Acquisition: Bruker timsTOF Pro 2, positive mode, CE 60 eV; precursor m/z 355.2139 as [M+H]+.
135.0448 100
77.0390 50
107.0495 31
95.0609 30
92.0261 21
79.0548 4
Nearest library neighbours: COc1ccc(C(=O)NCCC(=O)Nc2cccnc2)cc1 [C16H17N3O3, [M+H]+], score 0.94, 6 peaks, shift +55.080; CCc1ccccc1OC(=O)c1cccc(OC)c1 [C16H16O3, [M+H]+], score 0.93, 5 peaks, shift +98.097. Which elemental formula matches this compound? C20H26N4O2. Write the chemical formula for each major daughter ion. 135.0448 C8H7O2+; 107.0495 C7H7O+; 95.0609 C5H7N2+; 79.0548 C6H7+; 77.0390 C6H5+. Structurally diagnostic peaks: 135.0448 = methylenedioxybenzyl or methoxybenzoyl, 77.0390 = phenyl. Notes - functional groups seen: amide; methoxy; secondary amine; benzene ring; piperidine; imidazole. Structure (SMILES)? COc1ccc(C(=O)N(Cc2nccn2C)C2CC23CCNCC3)cc1.
